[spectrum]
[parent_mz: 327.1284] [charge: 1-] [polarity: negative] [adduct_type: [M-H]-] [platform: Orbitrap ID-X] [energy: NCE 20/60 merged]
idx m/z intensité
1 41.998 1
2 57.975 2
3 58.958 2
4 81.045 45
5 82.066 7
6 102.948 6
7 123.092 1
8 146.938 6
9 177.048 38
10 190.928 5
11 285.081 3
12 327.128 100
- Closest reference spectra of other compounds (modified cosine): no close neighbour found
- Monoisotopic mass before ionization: 328.1358
- Candidate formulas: C17H20N4OS (-0.3 ppm), C11H23Cl2FN6 (+3.5 ppm), C12H24O10 (-3.9 ppm); 24 CHNOPSFCl formulas within 5 ppm
- What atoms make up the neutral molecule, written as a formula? C17H20N4OS
- Propose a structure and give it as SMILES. Cc1cc(C(=O)Nc2nc3c(C)ccc(C)c3s2)n(C(C)C)n1
